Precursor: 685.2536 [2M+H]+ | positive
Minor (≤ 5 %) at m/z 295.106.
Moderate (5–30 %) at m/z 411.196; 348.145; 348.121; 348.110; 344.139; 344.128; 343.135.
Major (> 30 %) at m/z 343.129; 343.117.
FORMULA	C18H18N2O5
FRAGMENTS	343.129 C18H19N2O5+; 295.106 C17H15N2O3+
SMILES	O=C(O)CC1COCCN1C(=O)c1ccc(Oc2ccccc2)nc1
NAME	2-[4-(6-phenoxypyridine-3-carbonyl)morpholin-3-yl]acetic acid
INSTRUMENT	Bruker timsTOF Pro 2
COLLISION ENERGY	20 eV
CCS	251.7
